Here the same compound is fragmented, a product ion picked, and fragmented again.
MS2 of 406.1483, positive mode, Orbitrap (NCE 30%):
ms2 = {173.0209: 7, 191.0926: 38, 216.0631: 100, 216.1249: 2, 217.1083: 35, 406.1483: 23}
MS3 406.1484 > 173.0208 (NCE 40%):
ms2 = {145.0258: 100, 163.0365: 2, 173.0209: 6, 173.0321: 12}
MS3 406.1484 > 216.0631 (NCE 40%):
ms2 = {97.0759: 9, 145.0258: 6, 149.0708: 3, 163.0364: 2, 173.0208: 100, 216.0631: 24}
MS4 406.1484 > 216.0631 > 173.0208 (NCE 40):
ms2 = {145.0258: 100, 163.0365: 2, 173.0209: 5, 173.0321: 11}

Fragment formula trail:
C19H19F3N5O2+ -(C11H15N5O)-> C8H4F3O+
C19H19F3N5O2+ -(C9H10N4O)-> C10H9F3NO+ -(C2H5N)-> C8H4F3O+
- Ion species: [M+H]+
- Give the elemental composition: C19H18F3N5O2
- Report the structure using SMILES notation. Cc1cc(C)n(-c2ccc(=O)n(CCNC(=O)c3cccc(C(F)(F)F)c3)n2)n1
